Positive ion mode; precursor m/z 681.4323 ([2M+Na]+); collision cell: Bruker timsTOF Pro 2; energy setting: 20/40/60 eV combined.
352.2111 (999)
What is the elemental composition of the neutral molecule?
C18H27N5O
Formula, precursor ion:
C36H54N10NaO2+
